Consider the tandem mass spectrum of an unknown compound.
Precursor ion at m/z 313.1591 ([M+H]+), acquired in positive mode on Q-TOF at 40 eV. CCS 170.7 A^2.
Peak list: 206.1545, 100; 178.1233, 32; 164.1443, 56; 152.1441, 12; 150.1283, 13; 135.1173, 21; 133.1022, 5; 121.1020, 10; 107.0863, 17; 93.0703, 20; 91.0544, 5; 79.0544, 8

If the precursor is [M+H]+, then M = 313.1591 - 1.0073 = 312.1518 Da.
My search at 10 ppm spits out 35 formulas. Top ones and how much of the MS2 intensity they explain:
C15H22ClFN4 +0.4 ppm, 100%
C15H24N2O3S +3.4 ppm, 100%
C16H17FN6 +6.2 ppm, 100%
C12H20N6O4 -8.9 ppm, 100%
Fragments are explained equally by C15H24N2O3S and C16H17FN6; identified formula C15H24N2O3S (+3.4 ppm, RDBE 5).
Explained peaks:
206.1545 C13H20NO+, loss of C2H5NO2S
178.1233 C11H16NO+, loss of C4H9NO2S
164.1443 C11H18N+, loss of C4H7NO3S
152.1441 C10H18N+, loss of C5H7NO3S
150.1283 C10H16N+, loss of C5H9NO3S
135.1173 C10H15+, loss of C5H10N2O3S
121.1020 C9H13+, loss of C6H12N2O3S
107.0863 C8H11+, loss of C7H14N2O3S
93.0703 C7H9+, loss of C8H16N2O3S
Observed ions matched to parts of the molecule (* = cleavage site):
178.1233 *C(=O)N1CC2C3CCC(C3)C2(C)C1
152.1441 *N1CC2C3CCC(C3)C2(C)C1
150.1283 *N1CC2C3CCC(C3)C2(C)C1
135.1173 *CC1C2CCC(C2)C1(C)C*
ID: CC12CN(C(=O)C3CN(S(C)(=O)=O)C3)CC1C1CCC2C1  FORMULA: C15H24N2O3S
Why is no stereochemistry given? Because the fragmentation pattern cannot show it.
